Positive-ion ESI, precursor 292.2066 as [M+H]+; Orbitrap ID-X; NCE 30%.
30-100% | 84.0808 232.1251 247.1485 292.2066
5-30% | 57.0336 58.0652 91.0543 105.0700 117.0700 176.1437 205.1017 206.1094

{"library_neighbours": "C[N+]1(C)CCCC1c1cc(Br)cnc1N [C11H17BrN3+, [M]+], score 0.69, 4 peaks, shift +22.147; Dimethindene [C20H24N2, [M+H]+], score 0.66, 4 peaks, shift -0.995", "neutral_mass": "291.1987", "candidate_formulas": "C18H26FNO (-1.8 ppm), C21H25N (+2.1 ppm), C11H23F2N7 (+3.5 ppm); 4 CHNOPSFCl formulas within 5 ppm", "formula": "C21H25N", "fragments": "247.1485 C19H19+, 232.1251 C18H16+, 206.1094 C16H14+, 205.1017 C16H13+, 176.1437 C12H18N+, 105.0700 C8H9+, 84.0808 C5H10N+, 58.0652 C3H8N+", "neutral_losses": "C2H7N (dimethylamine or ethylamine) to 247.1485", "diagnostic_ions": "58.0652 = dimethyliminium", "groups": "tertiary amine, benzene ring", "name": "Melitracen", "smiles": "CN(C)CCC=C1c2ccccc2C(C)(C)c2ccccc21"}
